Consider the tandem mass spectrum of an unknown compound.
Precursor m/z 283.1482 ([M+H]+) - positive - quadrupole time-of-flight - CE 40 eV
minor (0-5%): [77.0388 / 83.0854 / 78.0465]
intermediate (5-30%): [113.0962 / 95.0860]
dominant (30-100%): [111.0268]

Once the [M+H]+ adduct is accounted for, M = 283.1482 - 1.0073 = 282.1409 Da.
Formula: C14H22N2O2S, +2.6 ppm, RDBE 5 (one of 21 candidates at 10 ppm).
Fragment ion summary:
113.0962 C7H13O+, loss of C7H10N2OS
111.0268 C6H7S+, loss of C8H16N2O2
95.0860 C7H11+, loss of C7H12N2O2S
Fragmentation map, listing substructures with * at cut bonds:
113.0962 *C(C)C1CCOCC1
111.0268 *Cc1sccc1C
Output: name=3-[(3-methylthiophen-2-yl)methyl]-1-[1-(oxan-4-yl)ethyl]urea; formula=C14H22N2O2S; smiles=Cc1ccsc1CNC(=O)NC(C)C1CCOCC1
